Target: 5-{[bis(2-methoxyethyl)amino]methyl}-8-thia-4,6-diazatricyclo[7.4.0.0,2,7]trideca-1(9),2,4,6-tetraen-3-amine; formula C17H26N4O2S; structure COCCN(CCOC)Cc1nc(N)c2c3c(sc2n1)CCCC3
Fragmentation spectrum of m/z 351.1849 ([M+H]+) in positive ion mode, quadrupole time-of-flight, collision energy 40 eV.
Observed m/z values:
{"ions": {"146.1185": 2, "160.0223": 3, "176.0537": 3, "177.0489": 3, "191.0647": 4, "201.0487": 5, "218.0754": 100, "319.1605": 10, "351.1862": 4}}
